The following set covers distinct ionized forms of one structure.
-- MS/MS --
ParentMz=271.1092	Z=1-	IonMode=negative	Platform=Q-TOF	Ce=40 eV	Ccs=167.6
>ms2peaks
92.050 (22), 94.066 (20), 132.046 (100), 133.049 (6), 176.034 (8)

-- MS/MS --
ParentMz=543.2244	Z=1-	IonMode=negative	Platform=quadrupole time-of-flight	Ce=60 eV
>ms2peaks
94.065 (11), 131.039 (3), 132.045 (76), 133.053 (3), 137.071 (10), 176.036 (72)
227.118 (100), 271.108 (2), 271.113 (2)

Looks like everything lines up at 272.1165 from 271.1092 as [M-H]-; 272.1158 from 543.2244 as [2M-H]- neutral.
What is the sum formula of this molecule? C15H16N2O3. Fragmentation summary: from the [M-H]- precursor, 176.034 C9H6NO3-; 132.046 C8H6NO-; 94.066 C6H8N-; 92.050 C6H6N-. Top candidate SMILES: Cc1ccc(NC(=O)C2(C#N)CCCC2)cc1C(=O)O. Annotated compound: 5-(1-cyanocyclopentaneamido)-2-methylbenzoic acid.
